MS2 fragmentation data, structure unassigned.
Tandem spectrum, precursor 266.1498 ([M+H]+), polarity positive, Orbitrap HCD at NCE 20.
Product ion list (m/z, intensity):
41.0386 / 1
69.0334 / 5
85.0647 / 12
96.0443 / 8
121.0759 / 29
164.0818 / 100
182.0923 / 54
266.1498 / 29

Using [M+H]+, the arithmetic 266.1498 - 1.0073 gives 265.1425 Da for M.
5 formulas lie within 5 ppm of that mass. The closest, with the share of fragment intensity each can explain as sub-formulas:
C13H19N3O3 -0.4 ppm, 100%
C8H20ClN7O +2.8 ppm, 35%
C7H20N7O2P +3.4 ppm, 86%
C10H20FN3O4 -4.8 ppm, 9%
Of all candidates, C13H19N3O3 explains the product ions best (-0.4 ppm, RDBE 6).
Formulas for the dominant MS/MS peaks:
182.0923 C8H12N3O2+, loss of C5H8O
164.0818 C8H10N3O+, loss of C5H10O2
121.0759 C7H9N2+, loss of C6H11NO3
96.0443 C5H6NO+, loss of C8H14N2O2
85.0647 C5H9O+, loss of C8H11N3O2
Final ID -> O=C(NOC1CCCCO1)C1CCCn2nccc21 | C13H19N3O3
